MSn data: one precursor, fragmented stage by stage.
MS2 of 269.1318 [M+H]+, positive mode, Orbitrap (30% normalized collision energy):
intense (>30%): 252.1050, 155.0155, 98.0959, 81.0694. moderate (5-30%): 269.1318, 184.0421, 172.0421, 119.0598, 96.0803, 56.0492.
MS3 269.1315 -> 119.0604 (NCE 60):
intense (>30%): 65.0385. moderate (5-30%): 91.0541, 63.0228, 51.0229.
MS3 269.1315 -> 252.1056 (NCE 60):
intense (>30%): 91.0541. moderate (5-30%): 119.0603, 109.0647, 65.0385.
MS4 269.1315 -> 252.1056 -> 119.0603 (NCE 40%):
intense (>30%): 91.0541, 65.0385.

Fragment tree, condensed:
C13H21N2O2S+ -(H3N)-> C13H18NO2S+
Proposed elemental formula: C13H20N2O2S. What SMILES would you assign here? Cc1ccc(S(=O)(=O)NC2CCCCC2N)cc1.
